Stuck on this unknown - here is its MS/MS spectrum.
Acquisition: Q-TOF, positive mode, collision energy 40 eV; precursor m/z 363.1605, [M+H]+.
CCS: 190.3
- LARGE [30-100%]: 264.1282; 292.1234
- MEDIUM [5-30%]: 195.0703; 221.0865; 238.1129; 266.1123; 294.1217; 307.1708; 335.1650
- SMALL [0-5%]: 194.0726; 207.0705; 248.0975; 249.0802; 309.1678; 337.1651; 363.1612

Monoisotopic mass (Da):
362.1525
Write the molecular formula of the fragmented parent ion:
C16H23N6O2S+
Write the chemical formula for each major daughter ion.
292.1234 C13H18N5OS+; 264.1282 C12H18N5S+; 221.0865 C10H13N4S+
How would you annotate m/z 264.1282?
C12H18N5S+
Going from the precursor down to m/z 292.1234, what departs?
C3H5NO
Best-fit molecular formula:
C16H22N6O2S
SMILES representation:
N1(c2nc3c(c(N4CCNC(=O)C4C)n2)SCC3)CCNC(=O)C1C
